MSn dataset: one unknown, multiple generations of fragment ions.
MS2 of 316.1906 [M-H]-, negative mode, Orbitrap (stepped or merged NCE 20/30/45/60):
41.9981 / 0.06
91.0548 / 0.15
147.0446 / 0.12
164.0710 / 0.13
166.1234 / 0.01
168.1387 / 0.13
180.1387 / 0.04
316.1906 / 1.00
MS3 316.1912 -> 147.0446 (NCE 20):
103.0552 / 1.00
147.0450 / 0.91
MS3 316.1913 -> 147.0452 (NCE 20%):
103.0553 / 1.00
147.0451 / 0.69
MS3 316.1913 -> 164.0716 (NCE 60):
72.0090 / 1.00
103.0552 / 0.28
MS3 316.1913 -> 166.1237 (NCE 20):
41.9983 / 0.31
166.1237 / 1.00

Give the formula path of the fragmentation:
C19H26NO3- -(C10H19NO)-> C9H7O2-
C19H26NO3- -(C10H19NO)-> C9H7O2-
C19H26NO3- -(C10H16O)-> C9H10NO2-
C19H26NO3- -(C9H10O2)-> C10H16NO-
{"formula": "C19H27NO3", "smiles": "CC(C)C1CCC(C(=O)NC(Cc2ccccc2)C(=O)O)CC1", "name": "nateglinide"}
